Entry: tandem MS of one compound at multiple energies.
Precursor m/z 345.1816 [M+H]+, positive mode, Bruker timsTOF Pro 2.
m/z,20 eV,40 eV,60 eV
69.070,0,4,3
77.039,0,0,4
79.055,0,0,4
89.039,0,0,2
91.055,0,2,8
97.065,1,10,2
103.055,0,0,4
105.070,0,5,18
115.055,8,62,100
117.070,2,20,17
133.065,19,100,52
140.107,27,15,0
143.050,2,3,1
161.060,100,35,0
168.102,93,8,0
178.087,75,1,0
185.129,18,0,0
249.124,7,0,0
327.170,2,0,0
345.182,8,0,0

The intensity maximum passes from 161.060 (C10H9O2+) at low energy to 115.055 (C9H7+) at high energy.
{"formula": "C19H24N2O4", "smiles": "CC(NC(=O)C1CCCC1)C(=O)NC1CC(C(=O)O)c2ccccc21"}
